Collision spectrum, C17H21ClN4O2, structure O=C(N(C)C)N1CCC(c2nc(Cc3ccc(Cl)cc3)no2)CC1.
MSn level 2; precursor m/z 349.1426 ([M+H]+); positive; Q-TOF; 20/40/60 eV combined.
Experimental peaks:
349.144:21[C17H22ClN4O2+] 304.085:85[C15H15ClN3O2+] 193.017:5[C9H6ClN2O+] 167.037:6[C8H8ClN2+] 158.048:6 132.069:11[C8H8N2+] 125.016:100[C7H6Cl+] 112.076:6[C6H10NO+] 89.039:7[C7H5+] 72.045:33[C3H6NO+]
CCS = 175.8
